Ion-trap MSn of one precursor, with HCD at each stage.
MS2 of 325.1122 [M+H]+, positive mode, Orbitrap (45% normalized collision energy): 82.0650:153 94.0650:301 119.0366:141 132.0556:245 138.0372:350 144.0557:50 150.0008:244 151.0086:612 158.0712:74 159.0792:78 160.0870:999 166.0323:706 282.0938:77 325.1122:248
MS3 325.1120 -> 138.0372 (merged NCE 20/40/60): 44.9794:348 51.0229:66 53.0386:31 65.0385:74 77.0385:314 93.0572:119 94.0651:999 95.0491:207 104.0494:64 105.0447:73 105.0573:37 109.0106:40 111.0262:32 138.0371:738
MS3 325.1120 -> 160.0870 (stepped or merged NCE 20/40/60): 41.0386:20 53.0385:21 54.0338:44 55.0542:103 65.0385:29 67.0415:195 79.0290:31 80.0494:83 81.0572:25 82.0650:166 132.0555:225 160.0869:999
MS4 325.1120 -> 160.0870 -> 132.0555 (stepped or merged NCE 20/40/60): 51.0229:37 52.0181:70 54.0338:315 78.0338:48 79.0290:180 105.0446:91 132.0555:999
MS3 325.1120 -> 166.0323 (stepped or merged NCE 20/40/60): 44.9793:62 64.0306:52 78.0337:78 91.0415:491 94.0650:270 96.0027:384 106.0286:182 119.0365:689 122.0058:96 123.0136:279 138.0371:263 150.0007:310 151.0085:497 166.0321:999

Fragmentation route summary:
C17H17N4OS+ -(C10H9N3O)-> C7H8NS+
C17H17N4OS+ -(C8H7NOS)-> C9H10N3+ -(C2H4)-> C7H6N3+
C17H17N4OS+ -(C9H9N3)-> C8H8NOS+
formula	C17H16N4OS
smiles	S(C)c1ccccc1NC(=O)c1ccc2nc(C3CC3)cn2n1
name	2-cyclopropyl-N-[2-(methylsulfanyl)phenyl]imidazo[1,2-b]pyridazine-6-carboxamide
